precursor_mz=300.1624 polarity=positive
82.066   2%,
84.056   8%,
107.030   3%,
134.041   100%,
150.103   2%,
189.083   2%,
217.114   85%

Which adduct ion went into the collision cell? [M+H]+
Mass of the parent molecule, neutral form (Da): 299.1546
Possible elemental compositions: C16H18FN5 (+1.7 ppm), C12H26FNO4S (-5.1 ppm), C11H24F2N3O2P (-7.7 ppm), C10H23ClFN5O2 (+9.0 ppm); 24 CHNOPSFCl formulas within 10 ppm
Neutral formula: C16H18FN5
Assign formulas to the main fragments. 217.114 C13H14FN2+; 134.041 C8H5FN+; 84.056 C3H6N3+
Give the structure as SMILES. Cc1nc(C2CCCCN2Cc2ccc(C#N)cc2F)n[nH]1
Instrument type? Bruker timsTOF Pro 2
CE: 40 eV
Collision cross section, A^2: 172.5
